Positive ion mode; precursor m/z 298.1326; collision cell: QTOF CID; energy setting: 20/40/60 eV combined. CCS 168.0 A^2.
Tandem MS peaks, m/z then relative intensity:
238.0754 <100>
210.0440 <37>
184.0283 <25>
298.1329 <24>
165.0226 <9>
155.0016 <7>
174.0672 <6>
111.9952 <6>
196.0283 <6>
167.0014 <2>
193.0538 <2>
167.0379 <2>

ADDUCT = [M+H]+
FORMULA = C14H20ClN3O2
SMILES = CCCOC1CCCN(c2ncc(C(N)=O)cc2Cl)C1
